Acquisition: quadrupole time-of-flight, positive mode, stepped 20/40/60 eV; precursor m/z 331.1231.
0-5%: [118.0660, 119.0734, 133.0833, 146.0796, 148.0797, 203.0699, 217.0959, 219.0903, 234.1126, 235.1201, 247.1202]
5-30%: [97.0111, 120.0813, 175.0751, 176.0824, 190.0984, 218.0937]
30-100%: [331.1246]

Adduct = [M+H]+
Candidate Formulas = C16H18N4O2S (+2.4 ppm), C14H20FN2O4P (+4.1 ppm), C12H24ClFN2O3S (-6.7 ppm), C9H18F3N6O2P (-6.9 ppm), C21H18N2S (-9.8 ppm); 68 CHNOPSFCl formulas within 10 ppm
Formula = C16H18N4O2S
Smiles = Cc1nc2c(c(C)c1CC(=O)NCc1cccs1)c(=O)[nH]n2C
